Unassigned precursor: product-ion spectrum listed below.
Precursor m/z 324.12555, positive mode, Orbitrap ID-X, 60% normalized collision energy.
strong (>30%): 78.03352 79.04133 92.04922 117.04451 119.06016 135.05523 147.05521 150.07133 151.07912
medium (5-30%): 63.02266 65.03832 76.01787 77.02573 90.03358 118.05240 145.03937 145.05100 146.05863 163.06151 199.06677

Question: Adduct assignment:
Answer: [M+H]+
Question: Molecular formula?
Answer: C17H14FN5O
Question: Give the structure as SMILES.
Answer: O=C(c1cncc(-n2ccnn2)c1)N1CCCc2ccc(F)cc21
